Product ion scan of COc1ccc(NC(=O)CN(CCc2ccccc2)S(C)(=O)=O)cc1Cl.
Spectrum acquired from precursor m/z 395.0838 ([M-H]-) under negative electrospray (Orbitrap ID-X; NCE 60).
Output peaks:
275.9966:26 213.0426:154 198.0191:384 167.9848:999 140.9979:138 133.9910:132 78.9853:199 63.9618:122
